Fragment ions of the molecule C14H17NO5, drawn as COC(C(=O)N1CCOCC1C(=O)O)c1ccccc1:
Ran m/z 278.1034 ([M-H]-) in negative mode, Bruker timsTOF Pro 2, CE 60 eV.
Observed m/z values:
m/z 130.051, I 100, id C5H8NO3-
m/z 105.034, I 8, id C7H5O-
m/z 77.037, I 25
Ion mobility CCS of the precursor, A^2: 175.9
